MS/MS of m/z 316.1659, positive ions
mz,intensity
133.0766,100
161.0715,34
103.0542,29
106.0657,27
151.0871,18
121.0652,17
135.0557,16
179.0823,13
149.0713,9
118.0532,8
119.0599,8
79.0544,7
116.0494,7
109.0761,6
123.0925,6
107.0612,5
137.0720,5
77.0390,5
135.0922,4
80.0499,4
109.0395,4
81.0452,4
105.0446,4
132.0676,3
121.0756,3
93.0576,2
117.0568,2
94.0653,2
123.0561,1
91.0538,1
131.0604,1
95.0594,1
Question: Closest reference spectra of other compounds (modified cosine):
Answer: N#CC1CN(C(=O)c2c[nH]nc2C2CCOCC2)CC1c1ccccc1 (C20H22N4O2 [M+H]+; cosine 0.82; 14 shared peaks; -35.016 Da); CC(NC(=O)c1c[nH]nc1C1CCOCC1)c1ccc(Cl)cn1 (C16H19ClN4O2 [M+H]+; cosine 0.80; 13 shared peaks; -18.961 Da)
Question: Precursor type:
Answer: [M+H]+
Question: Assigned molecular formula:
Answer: C17H21N3O3
Question: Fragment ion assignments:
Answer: 161.0715 C9H9N2O+; 133.0766 C8H9N2+; 103.0542 C8H7+
Question: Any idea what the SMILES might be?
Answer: O=C(NC(CO)c1ccccc1)c1c[nH]nc1C1CCOCC1
Question: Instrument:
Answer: Bruker timsTOF Pro 2
Question: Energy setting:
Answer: 40 eV
Question: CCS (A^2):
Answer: 173.6
